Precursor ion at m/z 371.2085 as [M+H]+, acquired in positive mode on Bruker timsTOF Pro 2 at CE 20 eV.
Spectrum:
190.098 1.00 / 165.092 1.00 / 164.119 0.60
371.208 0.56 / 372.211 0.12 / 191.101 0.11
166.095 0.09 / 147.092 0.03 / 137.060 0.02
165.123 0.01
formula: C20H26N4O3
smiles: CCOc1cc(CNC(=O)NC2CCN(c3ccccn3)C2)ccc1OC
